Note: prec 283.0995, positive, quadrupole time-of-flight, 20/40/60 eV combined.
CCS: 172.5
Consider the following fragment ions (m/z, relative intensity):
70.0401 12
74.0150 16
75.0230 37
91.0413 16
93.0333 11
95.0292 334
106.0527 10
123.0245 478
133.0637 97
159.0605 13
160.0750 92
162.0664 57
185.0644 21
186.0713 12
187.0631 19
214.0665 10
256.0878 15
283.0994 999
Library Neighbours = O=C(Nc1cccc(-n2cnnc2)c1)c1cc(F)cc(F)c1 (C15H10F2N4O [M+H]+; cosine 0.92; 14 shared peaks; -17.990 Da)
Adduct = [M+H]+
Neutral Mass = 282.0917
Candidate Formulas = C15H11FN4O (+1.9 ppm), C12H12F2N4O2 (-2.2 ppm), C11H16F2O6 (+2.6 ppm); 31 CHNOPSFCl formulas within 10 ppm
Formula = C15H11FN4O
Name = 3-fluoro-N-[3-(4H-1,2,4-triazol-4-yl)phenyl]benzamide
Smiles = O=C(Nc1cccc(-n2cnnc2)c1)c1cccc(F)c1
